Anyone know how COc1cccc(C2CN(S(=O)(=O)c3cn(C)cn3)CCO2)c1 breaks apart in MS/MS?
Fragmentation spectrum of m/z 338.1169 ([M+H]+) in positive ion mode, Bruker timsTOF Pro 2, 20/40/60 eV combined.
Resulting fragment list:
above 30% of base peak:
338.1180 [C15H20N3O4S+]
5-30%:
201.1027 162.0918 [C10H12NO+] 83.0608 [C4H7N2+] 145.0070 [C4H5N2O2S+] 82.0532 [C4H6N2+] 81.0454 [C4H5N2+]
below 5%:
193.1103 [C11H15NO2+] 121.0651 [C8H9O+] 163.0178 176.1078 [C11H14NO+] 188.0494
Ion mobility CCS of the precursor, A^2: 171.4
